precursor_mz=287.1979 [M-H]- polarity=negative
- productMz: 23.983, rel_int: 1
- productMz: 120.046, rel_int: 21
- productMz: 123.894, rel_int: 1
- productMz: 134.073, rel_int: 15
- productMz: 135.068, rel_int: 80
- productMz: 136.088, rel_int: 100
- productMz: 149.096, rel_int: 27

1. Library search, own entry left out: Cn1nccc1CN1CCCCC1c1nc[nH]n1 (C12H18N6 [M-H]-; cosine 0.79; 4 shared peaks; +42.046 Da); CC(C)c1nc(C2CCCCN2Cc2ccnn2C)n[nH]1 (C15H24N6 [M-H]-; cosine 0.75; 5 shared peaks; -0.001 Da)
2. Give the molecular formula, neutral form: C15H24N6
3. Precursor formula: C15H23N6-
4. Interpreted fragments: 149.096 C8H11N3-; 136.088 C7H10N3-; 135.068 C6H7N4-; 134.073 C7H8N3-
5. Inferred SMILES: n1[nH]c(C(C)C)nc1C1CCCCN1Cc1cncn1C
6. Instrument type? Bruker timsTOF Pro 2
7. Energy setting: 60 eV
8. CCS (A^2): 173.7
